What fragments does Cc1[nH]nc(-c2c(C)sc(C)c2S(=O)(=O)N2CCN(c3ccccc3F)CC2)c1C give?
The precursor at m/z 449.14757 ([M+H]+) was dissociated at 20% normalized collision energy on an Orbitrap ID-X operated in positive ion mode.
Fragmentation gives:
x:138.07132 y:0.03 | x:179.09795 y:0.07 | x:180.10576 y:0.10 | x:181.11350 y:0.17 |
x:243.05978 y:0.02 | x:269.04135 y:1.00 | x:312.08368 y:0.04 | x:338.09909 y:0.08 |
x:449.14709 y:0.93
